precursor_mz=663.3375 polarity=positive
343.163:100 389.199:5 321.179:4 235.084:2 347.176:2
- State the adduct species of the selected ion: [2M+Na]+
- Empirical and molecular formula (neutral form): C17H24N2O4
- Output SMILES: COCC1CC(OC)CN1C(=O)CCc1ccccc1C(N)=O
- MS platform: Bruker timsTOF Pro 2
- Energy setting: 20 eV
- CCS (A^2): 247.1
